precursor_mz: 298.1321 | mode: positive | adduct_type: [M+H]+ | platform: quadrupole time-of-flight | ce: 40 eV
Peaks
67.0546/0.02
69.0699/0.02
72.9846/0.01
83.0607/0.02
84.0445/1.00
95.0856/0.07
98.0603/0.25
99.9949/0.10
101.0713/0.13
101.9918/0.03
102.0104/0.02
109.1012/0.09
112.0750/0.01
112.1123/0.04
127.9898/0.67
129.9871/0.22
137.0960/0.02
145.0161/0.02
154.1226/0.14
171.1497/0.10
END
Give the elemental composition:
C14H20ClN3O2
Deduced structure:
C1CC(=O)NC(C(C)(C)C)C1NC(=O)c1cc(Cl)c[nH]1
Record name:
N-[(2S,3R)-2-tert-butyl-6-oxopiperidin-3-yl]-4-chloro-1H-pyrrole-2-carboxamide
